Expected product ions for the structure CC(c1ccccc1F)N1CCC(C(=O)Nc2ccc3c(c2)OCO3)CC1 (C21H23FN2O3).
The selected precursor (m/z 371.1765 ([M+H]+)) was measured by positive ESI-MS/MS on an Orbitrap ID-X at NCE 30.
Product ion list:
strong (>30%): 112.0756 [C6H10NO+] 123.0604 [C8H8F+]
medium (5-30%): 249.1234 [C13H17N2O3+] 371.1761 [C21H24FN2O3+] 234.1289 [C14H17FNO+]
weak (<5%): 84.0807 [C5H10N+]
